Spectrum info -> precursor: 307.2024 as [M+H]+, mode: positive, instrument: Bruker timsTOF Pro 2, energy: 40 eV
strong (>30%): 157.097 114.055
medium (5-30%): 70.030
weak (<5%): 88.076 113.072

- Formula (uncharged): C17H26N2O3
- In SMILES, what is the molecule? CC(C)(C)c1cccc(OCCNC(=O)N2CCOCC2)c1
